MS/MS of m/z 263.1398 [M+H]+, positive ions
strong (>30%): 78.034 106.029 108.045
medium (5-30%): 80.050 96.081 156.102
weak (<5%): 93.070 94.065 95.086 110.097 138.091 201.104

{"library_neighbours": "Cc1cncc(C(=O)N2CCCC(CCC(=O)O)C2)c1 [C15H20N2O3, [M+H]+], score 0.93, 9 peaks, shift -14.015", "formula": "C14H18N2O3", "precursor_ion": "C14H19N2O3+", "fragments": "108.045 C6H6NO+, 106.029 C6H4NO+, 78.034 C5H4N+", "smiles": "O=C(O)CCC1CCCN(C(=O)c2cccnc2)C1", "instrument": "Bruker timsTOF Pro 2", "collision_energy": "40 eV", "ccs": "158.4"}
